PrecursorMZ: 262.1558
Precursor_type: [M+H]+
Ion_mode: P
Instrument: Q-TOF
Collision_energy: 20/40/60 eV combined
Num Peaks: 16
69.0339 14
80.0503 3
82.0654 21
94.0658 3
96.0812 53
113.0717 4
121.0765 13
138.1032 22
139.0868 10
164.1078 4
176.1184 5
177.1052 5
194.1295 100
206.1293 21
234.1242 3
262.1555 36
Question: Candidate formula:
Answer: C14H19N3O2
Question: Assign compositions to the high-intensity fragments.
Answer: 206.1293 C11H16N3O+; 194.1295 C10H16N3O+; 139.0868 C7H11N2O+; 138.1032 C7H12N3+; 121.0765 C7H9N2+; 96.0812 C6H10N+; 82.0654 C5H8N+; 69.0339 C4H5O+
Question: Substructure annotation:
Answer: amide, pyrrolidine
Question: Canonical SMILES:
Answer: CCc1nnc(C23CCC2CCN3C(=O)C2CC2)o1
Question: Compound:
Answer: rac-(1R,5R)-2-cyclopropanecarbonyl-1-(5-ethyl-1,3,4-oxadiazol-2-yl)-2-azabicyclo[3.2.0]heptane
